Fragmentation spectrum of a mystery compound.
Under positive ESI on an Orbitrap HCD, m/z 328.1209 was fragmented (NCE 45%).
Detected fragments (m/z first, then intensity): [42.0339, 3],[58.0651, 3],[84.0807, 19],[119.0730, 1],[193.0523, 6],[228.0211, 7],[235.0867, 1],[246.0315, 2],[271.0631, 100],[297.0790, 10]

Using [M+H]+, the arithmetic 328.1209 - 1.0073 gives 327.1136 Da for M.
formula_candidates=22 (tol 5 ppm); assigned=C18H18ClN3O; error=-0.7 ppm; rdbe=11
Assign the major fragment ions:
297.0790 C17H14ClN2O+, loss of methylamine (CH5N)
271.0631 C15H12ClN2O+, loss of C3H7N
228.0211 C13H7ClNO+, loss of C5H12N2
193.0523 C10H10ClN2+, loss of C8H9NO
84.0807 C5H10N+, loss of C13H9ClN2O
58.0651 C3H8N+, loss of C15H11ClN2O
42.0339 C2H4N+, loss of C16H15ClN2O
Fragment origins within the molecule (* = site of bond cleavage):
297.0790 *CCN(CC*)C1=Nc2ccccc2Oc2ccc(Cl)cc21
228.0211 *C1=Nc2ccccc2Oc2ccc(Cl)cc21
84.0807 *CCN(C)CC*
It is loxapine, C18H18ClN3O; SMILES string CN1CCN(C2=Nc3ccccc3Oc3ccc(Cl)cc32)CC1.
Compound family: Benzoxazepines / Dibenzoxazepines
